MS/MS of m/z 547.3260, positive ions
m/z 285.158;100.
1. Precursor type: [2M+Na]+
2. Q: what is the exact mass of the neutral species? 262.1681
3. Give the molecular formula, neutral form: C15H22N2O2
4. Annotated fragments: 285.158 C15H22N2NaO2+
5. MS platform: Bruker timsTOF Pro 2
6. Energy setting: 40 eV
7. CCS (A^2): 234.8
